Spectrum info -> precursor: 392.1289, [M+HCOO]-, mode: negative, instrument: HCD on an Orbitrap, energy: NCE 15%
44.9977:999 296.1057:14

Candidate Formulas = C17H18F5NO (-0.5 ppm), C17H21N3O3S (+1.0 ppm), C18H14FN7 (+3.5 ppm); 36 CHNOPSFCl formulas within 5 ppm
Formula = C17H21N3O3S
Smiles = CS(=O)(=O)C1CCCN(C(=O)c2cnn(-c3ccccc3)c2)CC1
